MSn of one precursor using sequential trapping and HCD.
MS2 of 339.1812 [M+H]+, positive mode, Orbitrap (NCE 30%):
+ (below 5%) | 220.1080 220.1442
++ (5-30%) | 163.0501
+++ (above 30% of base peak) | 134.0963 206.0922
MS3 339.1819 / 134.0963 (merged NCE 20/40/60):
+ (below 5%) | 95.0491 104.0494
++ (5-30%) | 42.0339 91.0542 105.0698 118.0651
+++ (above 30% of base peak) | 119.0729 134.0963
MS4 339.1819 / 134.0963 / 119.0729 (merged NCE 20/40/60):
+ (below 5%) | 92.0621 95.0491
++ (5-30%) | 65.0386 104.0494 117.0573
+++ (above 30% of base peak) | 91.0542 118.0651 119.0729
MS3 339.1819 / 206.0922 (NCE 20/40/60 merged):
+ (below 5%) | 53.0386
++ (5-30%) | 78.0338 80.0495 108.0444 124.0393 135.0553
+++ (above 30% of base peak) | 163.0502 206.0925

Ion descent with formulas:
C19H23N4O2+, minus C10H11N3O2 gives C9H12N+, minus CH3 gives C8H9N+
C19H23N4O2+, minus C9H11N gives C10H12N3O2+
{"formula": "C19H22N4O2", "smiles": "CNC(=O)c1ccc(C(=O)N2CCN(C)CC2c2ccccc2)cn1"}
